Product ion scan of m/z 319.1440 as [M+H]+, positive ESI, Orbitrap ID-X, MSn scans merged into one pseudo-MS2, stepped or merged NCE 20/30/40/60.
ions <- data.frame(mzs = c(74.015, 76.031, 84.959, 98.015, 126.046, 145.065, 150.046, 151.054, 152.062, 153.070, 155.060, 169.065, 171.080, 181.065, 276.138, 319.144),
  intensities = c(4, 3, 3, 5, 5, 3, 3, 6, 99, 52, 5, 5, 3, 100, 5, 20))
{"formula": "C20H18N2O2", "groups": "amide; benzene ring", "smiles": "O=C(Nc1onc2c1CCCC2)c1ccc(-c2ccccc2)cc1"}
